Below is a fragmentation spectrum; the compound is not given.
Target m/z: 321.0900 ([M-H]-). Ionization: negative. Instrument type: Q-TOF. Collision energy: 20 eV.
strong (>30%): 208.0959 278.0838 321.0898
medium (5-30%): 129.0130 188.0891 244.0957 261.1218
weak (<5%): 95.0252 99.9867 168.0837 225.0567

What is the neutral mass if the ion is [M-H]-? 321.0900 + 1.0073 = 322.0973 Da.
Elemental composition C13H17F3N2O2S (+3.1 ppm, RDBE 5), picked from 68 formulas within 10 ppm.
The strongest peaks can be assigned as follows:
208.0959 C9H13F3NO-, loss of C4H3NOS
188.0891 C9H12F2NO-, loss of C4H4FNOS
129.0130 C4H5N2OS-, loss of C9H11F3O
What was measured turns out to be O=C(CC1CCC(C(F)(F)F)CC1)NCc1csc(=O)[nH]1, i.e. C13H17F3N2O2S.
